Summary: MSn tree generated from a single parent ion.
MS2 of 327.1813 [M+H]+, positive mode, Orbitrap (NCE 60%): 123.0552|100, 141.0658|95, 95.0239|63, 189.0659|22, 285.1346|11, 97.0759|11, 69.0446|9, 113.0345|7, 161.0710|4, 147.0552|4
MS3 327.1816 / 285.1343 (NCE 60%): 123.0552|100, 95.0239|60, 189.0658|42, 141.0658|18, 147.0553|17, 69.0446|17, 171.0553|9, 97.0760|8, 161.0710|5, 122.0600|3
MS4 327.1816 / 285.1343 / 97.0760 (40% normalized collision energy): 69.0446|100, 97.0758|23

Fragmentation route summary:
C18H23N4O2+, minus C3H6 gives C15H17N4O2+, minus C10H8N2O2 gives C5H9N2+
Which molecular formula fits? C18H22N4O2. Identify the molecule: 1-ETHYL-N-(2-OXO-1-PROPYL-1,2,3,4-TETRAHYDROQUINOLIN-6-YL)-1H-PYRAZOLE-3-CARBOXAMIDE. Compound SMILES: CCCN1C(=O)CCc2cc(NC(=O)c3ccn(CC)n3)ccc21.
